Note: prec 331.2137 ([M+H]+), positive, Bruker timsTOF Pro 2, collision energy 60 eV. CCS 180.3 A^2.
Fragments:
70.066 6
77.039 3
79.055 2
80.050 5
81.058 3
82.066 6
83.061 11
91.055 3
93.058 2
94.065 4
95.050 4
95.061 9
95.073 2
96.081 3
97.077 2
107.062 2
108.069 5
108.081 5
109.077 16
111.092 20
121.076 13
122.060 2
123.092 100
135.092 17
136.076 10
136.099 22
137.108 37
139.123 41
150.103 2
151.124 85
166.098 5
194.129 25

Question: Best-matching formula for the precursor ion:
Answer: C18H27N4O2+
Question: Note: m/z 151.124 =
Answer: C9H15N2+
Question: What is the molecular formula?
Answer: C18H26N4O2
Question: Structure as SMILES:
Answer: CCc1nn(C)c(CC)c1CNC(=O)N1CCCc2occc2C1
Question: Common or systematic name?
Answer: N-[(3,5-diethyl-1-methyl-1H-pyrazol-4-yl)methyl]-4H,5H,6H,7H,8H-furo[3,2-c]azepine-5-carboxamide
